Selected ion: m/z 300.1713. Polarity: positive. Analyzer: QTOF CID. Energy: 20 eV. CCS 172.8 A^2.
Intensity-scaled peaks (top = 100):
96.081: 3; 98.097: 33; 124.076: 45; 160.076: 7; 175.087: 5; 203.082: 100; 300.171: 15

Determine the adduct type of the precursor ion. [M+H]+. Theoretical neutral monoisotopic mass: 299.1634. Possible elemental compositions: C12H24F3N3S (-0.9 ppm), C9H23ClFN7O (+1.2 ppm), C17H21N3O2 (+2.2 ppm), C12H22ClN7 (+5.0 ppm); 22 CHNOPSFCl formulas within 10 ppm. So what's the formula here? C17H21N3O2. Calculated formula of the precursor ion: C17H22N3O2+. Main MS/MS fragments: 203.082 C11H11N2O2+; 124.076 C7H10NO+; 98.097 C6H12N+. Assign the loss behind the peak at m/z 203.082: C6H11N. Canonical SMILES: C=CCN(CC=C)C(=O)NC1CCN(c2ccccc2)C1=O. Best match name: 1-(2-oxo-1-phenylpyrrolidin-3-yl)-3,3-bis(prop-2-en-1-yl)urea.
